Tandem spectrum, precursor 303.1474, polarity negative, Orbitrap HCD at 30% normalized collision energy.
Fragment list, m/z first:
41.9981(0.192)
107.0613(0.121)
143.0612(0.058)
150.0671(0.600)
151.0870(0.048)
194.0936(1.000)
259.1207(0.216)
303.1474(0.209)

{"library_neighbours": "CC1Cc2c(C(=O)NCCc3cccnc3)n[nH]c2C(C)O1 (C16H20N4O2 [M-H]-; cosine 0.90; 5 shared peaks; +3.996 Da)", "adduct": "[M-H]-", "formula": "C15H20N4O3", "fragments": "259.1207 C13H15N4O2-; 194.0936 C9H12N3O2-; 150.0671 C7H8N3O-", "diagnostic_ions": "41.9981 = cyanate", "groups": "amide, pyrazole", "smiles": "O1C(C)Cc2c(C(=O)NCc3c(C)noc3C)n[nH]c2C1C"}
